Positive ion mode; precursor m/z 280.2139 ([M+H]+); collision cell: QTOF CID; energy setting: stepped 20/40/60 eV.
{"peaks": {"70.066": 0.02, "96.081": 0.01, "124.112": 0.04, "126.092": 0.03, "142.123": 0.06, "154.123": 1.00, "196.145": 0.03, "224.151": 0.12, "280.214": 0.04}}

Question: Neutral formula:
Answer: C14H25N5O
Question: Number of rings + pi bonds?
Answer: 5
Question: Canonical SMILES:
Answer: CC1CN(Cc2nnnn2C(C)(C)C)CC2(CCC2)O1
